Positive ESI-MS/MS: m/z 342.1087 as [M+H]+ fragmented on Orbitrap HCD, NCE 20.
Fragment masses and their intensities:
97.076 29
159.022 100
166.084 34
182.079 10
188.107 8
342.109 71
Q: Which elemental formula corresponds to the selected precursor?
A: C12H19F3N3O3S+
Q: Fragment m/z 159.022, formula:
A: C5H7N2O2S+
Q: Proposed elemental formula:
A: C12H18F3N3O3S
Q: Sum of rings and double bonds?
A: 4
Q: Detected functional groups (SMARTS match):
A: alcohol; sulfonamide; pyrazole; trifluoromethyl
Q: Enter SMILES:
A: Cc1c(S(=O)(=O)N2CCCC(O)(C(F)(F)F)CC2)cnn1C
